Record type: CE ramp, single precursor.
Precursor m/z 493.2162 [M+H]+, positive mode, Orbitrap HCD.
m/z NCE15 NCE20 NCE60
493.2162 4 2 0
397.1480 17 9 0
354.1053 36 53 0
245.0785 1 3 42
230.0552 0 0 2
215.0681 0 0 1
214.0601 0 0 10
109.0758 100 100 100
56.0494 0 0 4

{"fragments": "397.1480 C18H20F3N4O3+; 245.0785 C12H12F3O2+; 109.0758 C6H9N2+", "formula": "C23H27F3N6O3", "smiles": "COc1ccc(C2CC(C(F)(F)F)n3ncc(C(=O)N(C)Cc4cnn(C)c4C)c3N2)cc1OC"}
